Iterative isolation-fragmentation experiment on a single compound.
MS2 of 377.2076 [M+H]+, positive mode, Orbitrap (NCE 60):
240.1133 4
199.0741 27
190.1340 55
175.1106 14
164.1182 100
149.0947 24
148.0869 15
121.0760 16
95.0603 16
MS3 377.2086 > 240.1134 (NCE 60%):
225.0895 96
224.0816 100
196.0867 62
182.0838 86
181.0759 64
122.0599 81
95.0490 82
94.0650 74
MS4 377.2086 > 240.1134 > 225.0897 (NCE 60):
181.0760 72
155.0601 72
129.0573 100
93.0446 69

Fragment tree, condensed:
C21H25N6O+ -(C7H11N3)-> C14H14N3O+ -(CH3)-> C13H11N3O+
Formula: C21H24N6O
Smiles: CC(C)c1nccc(N2CCN(c3cc(=O)[nH]nc3-c3ccccc3)CC2)n1
